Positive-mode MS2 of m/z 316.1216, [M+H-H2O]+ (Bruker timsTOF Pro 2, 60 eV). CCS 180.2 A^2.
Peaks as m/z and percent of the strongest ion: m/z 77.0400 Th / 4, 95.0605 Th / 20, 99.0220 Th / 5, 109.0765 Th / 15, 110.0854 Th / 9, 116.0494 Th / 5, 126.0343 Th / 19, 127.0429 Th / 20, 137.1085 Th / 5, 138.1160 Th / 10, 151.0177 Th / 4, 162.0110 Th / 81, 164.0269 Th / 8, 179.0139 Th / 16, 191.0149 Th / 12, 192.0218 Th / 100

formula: C17H20ClN3O2
smiles: NCC1(NC(=O)COc2ccc(Cl)c3cccnc23)CCCC1
name: N-[1-(aminomethyl)cyclopentyl]-2-[(5-chloroquinolin-8-yl)oxy]acetamide
